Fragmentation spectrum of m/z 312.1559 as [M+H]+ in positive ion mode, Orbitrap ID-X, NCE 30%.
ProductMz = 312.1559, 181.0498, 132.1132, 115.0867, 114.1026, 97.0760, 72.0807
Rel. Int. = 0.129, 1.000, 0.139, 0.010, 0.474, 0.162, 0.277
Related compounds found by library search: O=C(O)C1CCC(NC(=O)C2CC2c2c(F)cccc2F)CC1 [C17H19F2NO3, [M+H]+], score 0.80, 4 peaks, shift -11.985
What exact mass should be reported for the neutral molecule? 311.1481
Formulas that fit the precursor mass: C14H21N3O5 (+1.6 ppm), C11H22FN3O6 (-2.1 ppm), C7H18F5N7O (-2.2 ppm); 16 CHNOPSFCl formulas within 5 ppm
Formula: C14H21N3O5
Assign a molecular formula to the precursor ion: C14H22N3O5+
To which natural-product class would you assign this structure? Shikimates and Phenylpropanoids; Phenolic acids (C6-C1); Simple phenolic acids
Proposed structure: COc1cc(C(=O)OCCCCN=C(N)N)cc(OC)c1O
Name: Leonurine
source_family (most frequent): Lamiaceae
